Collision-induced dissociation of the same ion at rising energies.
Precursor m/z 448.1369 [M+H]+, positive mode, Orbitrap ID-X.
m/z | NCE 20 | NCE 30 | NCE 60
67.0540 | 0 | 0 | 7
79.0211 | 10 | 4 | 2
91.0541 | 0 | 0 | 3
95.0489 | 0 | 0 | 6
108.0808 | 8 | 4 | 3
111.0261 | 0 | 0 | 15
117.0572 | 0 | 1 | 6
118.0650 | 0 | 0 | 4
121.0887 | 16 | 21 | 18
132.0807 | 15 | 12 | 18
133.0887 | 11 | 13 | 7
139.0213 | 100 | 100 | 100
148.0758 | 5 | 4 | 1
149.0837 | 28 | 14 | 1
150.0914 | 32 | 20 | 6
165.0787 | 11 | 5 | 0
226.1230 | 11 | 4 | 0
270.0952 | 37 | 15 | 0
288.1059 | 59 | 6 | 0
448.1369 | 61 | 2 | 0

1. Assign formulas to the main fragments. 288.1059 C16H18NO2S+, 270.0952 C16H16NOS+, 139.0213 C7H7OS+, 133.0887 C9H11N+, 132.0807 C9H10N+, 111.0261 C6H7S+
2. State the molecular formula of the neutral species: C21H25N3O4S2
3. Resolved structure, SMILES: Cc1ccc(S(=O)(=O)N(C)c2c(C)ccc(S(=O)(=O)n3nc(C)cc3C)c2C)cc1
